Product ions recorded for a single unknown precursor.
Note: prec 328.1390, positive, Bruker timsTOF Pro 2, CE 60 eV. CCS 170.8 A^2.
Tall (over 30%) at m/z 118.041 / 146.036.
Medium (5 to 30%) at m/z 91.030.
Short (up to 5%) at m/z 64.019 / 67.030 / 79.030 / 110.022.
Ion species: [M+H]+
Enter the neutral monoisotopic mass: 327.1307
Which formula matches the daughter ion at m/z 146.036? C7H4N3O+
Elemental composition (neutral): C14H16F3N5O
Report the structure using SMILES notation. O=C(NC1CCN(CC(F)(F)F)CC1)c1cnn2ccncc12
